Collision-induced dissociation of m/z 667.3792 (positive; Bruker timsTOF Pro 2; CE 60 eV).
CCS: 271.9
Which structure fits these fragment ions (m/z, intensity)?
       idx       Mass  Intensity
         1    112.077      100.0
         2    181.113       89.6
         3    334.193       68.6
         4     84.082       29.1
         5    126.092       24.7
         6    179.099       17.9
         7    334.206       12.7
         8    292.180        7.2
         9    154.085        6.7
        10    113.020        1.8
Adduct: [2M+H]+
Formula: C18H24FN3O2
Fragments: 334.193 C18H25FN3O2+, 181.113 C10H14FN2+, 126.092 C7H12NO+, 112.077 C6H10NO+, 84.082 C5H10N+
Groups: amide; aniline nitrogen; benzene ring; piperidine; piperazine; aryl fluoride
Smiles: CC(=O)N1CCC(C(=O)N2CCN(c3ccccc3F)CC2)CC1
